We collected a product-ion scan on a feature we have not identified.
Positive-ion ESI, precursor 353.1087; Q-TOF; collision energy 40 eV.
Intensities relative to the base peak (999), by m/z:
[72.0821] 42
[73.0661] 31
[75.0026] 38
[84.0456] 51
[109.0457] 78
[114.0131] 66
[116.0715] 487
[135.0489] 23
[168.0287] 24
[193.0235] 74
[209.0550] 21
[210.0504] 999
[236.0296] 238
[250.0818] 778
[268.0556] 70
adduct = [M+H]+
precursor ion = C15H18FN4O3S+
fragments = 250.0818 C12H13FN3S+; 236.0296 C10H7FN3OS+; 210.0504 C9H9FN3S+; 193.0235 C9H6FN2S+; 116.0715 C5H10NO2+; 109.0457 C7H6F+; 84.0456 C4H6NO+; 72.0821 C4H10N+
diagnostic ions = 109.0457 = fluorobenzyl
formula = C15H17FN4O3S
smiles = COC(=O)NC(C)(C)C(=O)Nc1nnc(Cc2cccc(F)c2)s1
